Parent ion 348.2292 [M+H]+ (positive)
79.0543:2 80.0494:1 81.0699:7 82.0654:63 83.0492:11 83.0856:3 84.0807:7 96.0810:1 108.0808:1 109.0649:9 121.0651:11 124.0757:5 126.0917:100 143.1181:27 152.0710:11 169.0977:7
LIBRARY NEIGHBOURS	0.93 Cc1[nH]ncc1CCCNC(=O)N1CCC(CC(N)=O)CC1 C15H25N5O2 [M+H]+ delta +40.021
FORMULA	C19H29N3O3
FRAGMENTS	152.0710 C8H10NO2+, 143.1181 C7H15N2O+, 126.0917 C7H12NO+, 121.0651 C8H9O+, 109.0649 C7H9O+, 84.0807 C5H10N+, 83.0492 C5H7O+, 82.0654 C5H8N+
DIAGNOSTIC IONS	121.0651 = methoxybenzyl, 84.0807 = tetrahydropyridinium (piperidine type)
GROUPS	amide, methoxy, urea, benzene ring, piperidine
SMILES	C1CN(C(=O)NC(C)CCc2ccc(OC)cc2)CCC1CC(N)=O
INSTRUMENT	Bruker timsTOF Pro 2
COLLISION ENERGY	40 eV
CCS	180.3
